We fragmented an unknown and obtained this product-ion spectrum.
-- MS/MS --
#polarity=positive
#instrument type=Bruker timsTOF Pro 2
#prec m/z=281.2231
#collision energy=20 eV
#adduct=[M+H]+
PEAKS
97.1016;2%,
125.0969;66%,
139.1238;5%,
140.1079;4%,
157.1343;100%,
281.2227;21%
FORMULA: C16H28N2O2
SMILES: C1CCC(CC(N)=O)CCN1C(=O)C1C(C)(C)C1(C)C
